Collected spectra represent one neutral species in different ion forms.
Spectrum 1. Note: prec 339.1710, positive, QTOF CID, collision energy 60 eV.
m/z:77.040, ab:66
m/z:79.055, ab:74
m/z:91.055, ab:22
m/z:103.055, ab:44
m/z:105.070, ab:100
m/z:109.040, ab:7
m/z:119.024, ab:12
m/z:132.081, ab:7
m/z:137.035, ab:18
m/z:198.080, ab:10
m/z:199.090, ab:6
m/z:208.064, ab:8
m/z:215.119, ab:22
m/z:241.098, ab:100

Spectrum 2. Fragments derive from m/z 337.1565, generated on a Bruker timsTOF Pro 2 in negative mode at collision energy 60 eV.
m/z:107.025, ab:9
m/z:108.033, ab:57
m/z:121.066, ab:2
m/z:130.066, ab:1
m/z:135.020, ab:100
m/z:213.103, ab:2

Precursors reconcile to 338.1637 from 339.1710 as [M+H]+, 338.1638 from 337.1565 as [M-H]-.
1. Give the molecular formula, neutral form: C20H22N2O3
2. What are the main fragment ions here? from the [M+H]+ precursor, 241.098 C14H13N2O2+, 105.070 C8H9+, 103.055 C8H7+, 79.055 C6H7+, 77.040 C6H5+
3. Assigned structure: Cc1cccc(Oc2ccc(NC(=O)C3CC4CCC3O4)cn2)c1C
4. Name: (1S,2R,4R)-N-[6-(2,3-dimethylphenoxy)pyridin-3-yl]-7-oxabicyclo[2.2.1]heptane-2-carboxamide
